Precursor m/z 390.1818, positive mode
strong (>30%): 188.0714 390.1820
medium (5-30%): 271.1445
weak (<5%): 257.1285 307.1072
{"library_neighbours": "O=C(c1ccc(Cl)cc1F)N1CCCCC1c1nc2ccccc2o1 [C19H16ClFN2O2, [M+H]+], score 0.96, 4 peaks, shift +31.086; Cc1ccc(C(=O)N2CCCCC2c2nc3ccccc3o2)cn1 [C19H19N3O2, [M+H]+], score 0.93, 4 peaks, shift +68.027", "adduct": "[M+H]+", "candidate_formulas": "C14H25FN7O3P (+1.2 ppm), C23H23N3O3 (+1.5 ppm), C20H25ClFN5 (-9.6 ppm); 93 CHNOPSFCl formulas within 10 ppm", "formula": "C23H23N3O3", "smiles": "O=C1CCCN1c1cccc(C(=O)N2CCCCC2c2nc3ccccc3o2)c1", "instrument": "Bruker timsTOF Pro 2", "collision_energy": "20 eV", "ccs": "191.7"}
